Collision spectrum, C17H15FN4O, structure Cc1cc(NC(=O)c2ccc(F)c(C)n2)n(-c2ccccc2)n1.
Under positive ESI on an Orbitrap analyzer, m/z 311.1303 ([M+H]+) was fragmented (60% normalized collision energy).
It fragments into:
strong (>30%): 112.0553 [C6H7FN+] 128.0502 200.0816 [C11H10N3O+]
medium (5-30%): 83.0288 110.0397 [C6H5FN+] 131.0600 156.0451 159.0549
weak (<5%): 116.0491 117.0569 130.0647 132.0440 133.0757 157.0756 [C10H9N2+]
